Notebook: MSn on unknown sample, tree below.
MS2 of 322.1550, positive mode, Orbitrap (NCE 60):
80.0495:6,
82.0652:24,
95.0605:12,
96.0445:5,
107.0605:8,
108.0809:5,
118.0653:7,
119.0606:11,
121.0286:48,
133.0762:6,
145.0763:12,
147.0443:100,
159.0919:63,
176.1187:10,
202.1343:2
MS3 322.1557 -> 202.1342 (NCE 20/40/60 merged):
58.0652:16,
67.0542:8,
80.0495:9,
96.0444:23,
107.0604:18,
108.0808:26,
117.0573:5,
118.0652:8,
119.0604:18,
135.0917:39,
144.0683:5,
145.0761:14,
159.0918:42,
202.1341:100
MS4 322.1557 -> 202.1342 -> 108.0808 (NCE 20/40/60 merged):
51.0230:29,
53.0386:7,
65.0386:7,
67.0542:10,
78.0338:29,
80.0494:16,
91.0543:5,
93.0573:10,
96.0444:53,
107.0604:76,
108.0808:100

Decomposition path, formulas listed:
C19H20N3O2+ -(C7H4O2)-> C12H16N3+ -(C5H6N2)-> C7H10N+
Adduct: [M+H]+
Formula: C19H19N3O2
Class: Organoheterocyclic compounds > Diazinanes > Piperazines
Smiles: O=C(C=CN1CC2CC1CN2c1ccccn1)c1ccccc1O
